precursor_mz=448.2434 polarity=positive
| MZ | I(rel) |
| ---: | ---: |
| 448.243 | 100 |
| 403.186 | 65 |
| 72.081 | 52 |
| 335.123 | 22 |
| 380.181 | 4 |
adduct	[M+H]+
candidate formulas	C22H28F3N7 (+0.7 ppm), C18H33F4N3O5 (+1.1 ppm), C23H39ClFNO2S (-2.9 ppm), C19H29N9O4 (+4.2 ppm), C24H29N7O2 (-4.8 ppm); 55 CHNOPSFCl formulas within 5 ppm
formula	C22H28F3N7
fragments	403.186 C20H22F3N6+, 380.181 C17H21F3N7+, 335.123 C15H14F3N6+, 72.081 C4H10N+
smiles	CC(C1CC1)n1cnc2c(NCc3cccc(C(F)(F)F)c3)nc(NCCN(C)C)nc21
instrument	Orbitrap ID-X
collision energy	20% (normalized)
